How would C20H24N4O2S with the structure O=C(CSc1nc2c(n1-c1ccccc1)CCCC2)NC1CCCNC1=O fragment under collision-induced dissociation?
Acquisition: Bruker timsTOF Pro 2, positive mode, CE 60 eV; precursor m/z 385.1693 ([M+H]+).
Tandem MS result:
strong (>30%): 170.0974 201.0488 [C11H9N2S+] 229.0799 [C13H13N2S+]
medium (5-30%): 126.0379 [C6H8NS+] 161.0176 182.0850 [C12H10N2+] 187.0334 [C10H7N2S+] 199.1233 [C13H15N2+] 202.0629 209.1078 210.1150 231.0948 [C13H15N2S+] 243.0960 [C14H15N2S+]
weak (<5%): 104.0500 [C7H6N+] 113.0717 [C5H9N2O+] 130.0661 143.0735 151.0331 [C7H7N2S+] 168.0818 [C12H10N+] 172.1126
